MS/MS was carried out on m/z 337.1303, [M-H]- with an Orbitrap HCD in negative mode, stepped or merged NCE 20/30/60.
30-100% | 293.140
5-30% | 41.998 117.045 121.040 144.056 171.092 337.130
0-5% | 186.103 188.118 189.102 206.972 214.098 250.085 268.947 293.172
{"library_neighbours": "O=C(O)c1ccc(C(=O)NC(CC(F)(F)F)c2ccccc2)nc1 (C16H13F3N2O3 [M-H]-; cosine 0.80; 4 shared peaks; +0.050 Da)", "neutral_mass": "338.1379", "candidate_formulas": "C18H26O2S2 (+0.5 ppm), C18H18N4O3 (-0.9 ppm), C15H27FO3S2 (-2.9 ppm), C18H21ClF2N2 (+4.3 ppm); 27 CHNOPSFCl formulas within 5 ppm", "formula": "C18H18N4O3", "diagnostic_ions": "41.998 = cyanate", "groups": "carboxylic acid, amide, benzene ring, pyridine, imidazole", "smiles": "CC(C)C(NC(=O)c1ccc(C(=O)O)cn1)c1nc2ccccc2[nH]1"}
